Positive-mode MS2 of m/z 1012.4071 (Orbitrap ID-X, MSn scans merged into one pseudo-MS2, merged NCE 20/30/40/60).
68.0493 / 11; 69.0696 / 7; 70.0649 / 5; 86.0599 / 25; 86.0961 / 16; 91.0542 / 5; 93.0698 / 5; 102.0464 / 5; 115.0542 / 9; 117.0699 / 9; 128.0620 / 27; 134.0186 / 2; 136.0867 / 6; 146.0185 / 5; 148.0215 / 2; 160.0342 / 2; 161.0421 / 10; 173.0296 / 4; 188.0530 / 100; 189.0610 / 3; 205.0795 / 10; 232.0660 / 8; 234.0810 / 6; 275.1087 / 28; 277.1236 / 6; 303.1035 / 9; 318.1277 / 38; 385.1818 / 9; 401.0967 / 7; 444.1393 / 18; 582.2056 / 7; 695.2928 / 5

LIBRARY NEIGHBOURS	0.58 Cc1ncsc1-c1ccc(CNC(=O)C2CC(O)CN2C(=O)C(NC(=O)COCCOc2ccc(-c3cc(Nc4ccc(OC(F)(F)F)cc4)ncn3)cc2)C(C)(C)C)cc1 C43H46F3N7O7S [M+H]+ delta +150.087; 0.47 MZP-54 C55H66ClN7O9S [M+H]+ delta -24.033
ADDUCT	[M+H]+
NEUTRAL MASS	1011.4014
FORMULA	C50H62ClN11O6S2
PRECURSOR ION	C50H63ClN11O6S2+
FRAGMENTS	205.0795 C11H13N2S+; 188.0530 C11H10NS+; 91.0542 C7H7+; 70.0649 C4H8N+
RDBE	25
GROUPS	amide, alcohol, benzene ring, piperazine, pyrrolidine, thiazole, pyrimidine
SMILES	Cc1nc(Nc2ncc(C(=O)Nc3c(C)cccc3Cl)s2)cc(N2CCN(C(=O)CCCCCCC(=O)NC(C(=O)N3CC(O)CC3C(=O)NCc3ccc(-c4scnc4C)cc3)C(C)(C)C)CC2)n1
